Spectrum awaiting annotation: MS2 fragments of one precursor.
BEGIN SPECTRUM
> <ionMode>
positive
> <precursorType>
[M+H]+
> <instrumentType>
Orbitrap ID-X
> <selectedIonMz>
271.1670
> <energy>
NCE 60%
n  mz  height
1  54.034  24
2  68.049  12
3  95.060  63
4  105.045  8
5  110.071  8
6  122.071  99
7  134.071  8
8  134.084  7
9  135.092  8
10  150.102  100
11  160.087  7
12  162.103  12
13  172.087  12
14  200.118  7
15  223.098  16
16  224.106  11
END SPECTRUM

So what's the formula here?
C14H18N6
Can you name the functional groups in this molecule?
pyrazole; pyrimidine
Structure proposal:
Cn1nc(N)c2c1CN(c1ncnc3c1CCCC3)C2
